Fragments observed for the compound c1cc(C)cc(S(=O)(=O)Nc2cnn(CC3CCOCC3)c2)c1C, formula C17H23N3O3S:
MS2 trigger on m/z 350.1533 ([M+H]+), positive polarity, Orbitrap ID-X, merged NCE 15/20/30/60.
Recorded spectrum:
67.0538 8
69.0695 15
79.0538 6
81.0695 9
97.0644 20
99.0802 35
180.1130 15
350.1528 100
